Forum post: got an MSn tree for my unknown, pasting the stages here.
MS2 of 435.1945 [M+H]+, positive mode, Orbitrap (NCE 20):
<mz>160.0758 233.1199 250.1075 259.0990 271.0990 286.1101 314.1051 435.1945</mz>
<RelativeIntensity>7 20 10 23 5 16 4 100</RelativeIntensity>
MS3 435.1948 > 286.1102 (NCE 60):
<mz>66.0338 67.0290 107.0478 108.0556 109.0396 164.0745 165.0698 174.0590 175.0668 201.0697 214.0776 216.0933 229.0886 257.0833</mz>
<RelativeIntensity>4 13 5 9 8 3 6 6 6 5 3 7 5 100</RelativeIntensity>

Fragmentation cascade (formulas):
C23H24FN6O2+ -(C9H11NO)-> C14H13FN5O+
Candidate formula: C23H23FN6O2. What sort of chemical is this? Organoheterocyclic compounds > Azoles > Triazoles. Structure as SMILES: N(C(=O)Cn1nc2cc(C)nc(Nc3ccc(F)c(C)c3)n2c1=O)c1ccc(CC)cc1.
